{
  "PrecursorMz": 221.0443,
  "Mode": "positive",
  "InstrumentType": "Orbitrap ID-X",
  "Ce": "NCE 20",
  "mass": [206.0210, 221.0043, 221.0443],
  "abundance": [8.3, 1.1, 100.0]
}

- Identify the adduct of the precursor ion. [M+H]+
- Neutral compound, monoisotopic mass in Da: 220.0372
- Candidate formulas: C9H10F2O2S (+0.3 ppm), C11H8O5 (-0.7 ppm), C12H12S2 (-4.6 ppm); 7 CHNOPSFCl formulas within 5 ppm
- What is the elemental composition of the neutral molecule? C11H8O5
- Exercise: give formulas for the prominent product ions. 206.0210 C10H6O5+
- Canonical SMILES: COc1cccc2oc(C(=O)O)cc(=O)c12
- Library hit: 5-METHOXY-4-OXO-4H-CHROMENE-2-CARBOXYLIC ACID
